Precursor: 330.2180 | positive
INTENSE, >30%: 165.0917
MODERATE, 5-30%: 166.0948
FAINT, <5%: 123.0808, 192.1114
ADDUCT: [M+H]+
CANDIDATE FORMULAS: C19H27N3O2 (+1.2 ppm), C18H32ClNO2 (-4.4 ppm), C13H29F2N3O4 (-5.7 ppm); 20 CHNOPSFCl formulas within 10 ppm
FORMULA: C19H27N3O2
SMILES: Cc1cnn(C2CCCN(C(=O)c3cc(C(C)(C)C)oc3C)C2)c1
INSTRUMENT: Bruker timsTOF Pro 2
COLLISION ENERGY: 40 eV
CCS: 187.5
